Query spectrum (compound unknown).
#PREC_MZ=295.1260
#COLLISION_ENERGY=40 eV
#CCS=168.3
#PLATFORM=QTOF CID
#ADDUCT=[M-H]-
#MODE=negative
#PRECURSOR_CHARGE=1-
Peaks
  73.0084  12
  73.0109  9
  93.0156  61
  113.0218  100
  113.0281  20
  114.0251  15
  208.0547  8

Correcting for [M-H]-, the parent compound comes out at 295.1260 + 1.0073 = 296.1333 Da.
27 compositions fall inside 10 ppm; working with C15H18F2N2O2 (-1.2 ppm; RDBE 7).
With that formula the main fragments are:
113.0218 C6H3F2-, loss of C9H14N2O2
73.0084 C6H-, loss of C9H16F2N2O2
Fragment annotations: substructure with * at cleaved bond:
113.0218 *c1cc(F)ccc1F
Match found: C15H18F2N2O2 / O=C(NC(c1cc(F)ccc1F)C1CC1)N1CCOCC1
